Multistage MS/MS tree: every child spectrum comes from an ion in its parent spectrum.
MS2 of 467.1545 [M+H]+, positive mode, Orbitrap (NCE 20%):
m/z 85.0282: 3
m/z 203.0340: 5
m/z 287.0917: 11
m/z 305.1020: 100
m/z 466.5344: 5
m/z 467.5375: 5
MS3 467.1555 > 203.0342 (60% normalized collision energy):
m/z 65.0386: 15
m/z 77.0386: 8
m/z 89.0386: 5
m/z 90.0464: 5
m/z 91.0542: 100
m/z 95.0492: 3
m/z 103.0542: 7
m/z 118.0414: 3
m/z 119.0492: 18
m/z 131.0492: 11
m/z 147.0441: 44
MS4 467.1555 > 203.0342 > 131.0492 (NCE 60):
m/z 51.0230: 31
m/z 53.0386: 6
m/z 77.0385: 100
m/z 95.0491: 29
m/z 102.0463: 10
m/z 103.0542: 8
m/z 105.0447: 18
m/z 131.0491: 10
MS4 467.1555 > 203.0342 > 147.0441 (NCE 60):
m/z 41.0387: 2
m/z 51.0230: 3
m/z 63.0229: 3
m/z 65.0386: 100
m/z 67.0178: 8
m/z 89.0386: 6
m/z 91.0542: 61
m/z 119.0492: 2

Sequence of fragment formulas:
C22H27O11+ -(C11H20O7)-> C11H7O4+ -(C2O2)-> C9H7O2+
FORMULA: C22H26O11
CLASS: Coumarins and derivatives / Furanocoumarins
SMILES: CC(C)(OC1OC(CO)C(O)C(O)C1O)C(O)COc1c2ccoc2cc2oc(=O)ccc12
REPORTED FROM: Prangos pabularia
